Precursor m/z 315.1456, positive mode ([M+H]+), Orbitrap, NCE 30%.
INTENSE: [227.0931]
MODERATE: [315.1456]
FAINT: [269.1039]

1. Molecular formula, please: C16H18N4O3
2. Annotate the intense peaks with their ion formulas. 269.1039 C14H13N4O2+, 227.0931 C12H11N4O+
3. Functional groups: ester; benzene ring; imidazole; pyrazole
4. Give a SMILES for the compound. CCOC(=O)CCc1c(C)[nH]n(-c2nc3ccccc3[nH]2)c1=O
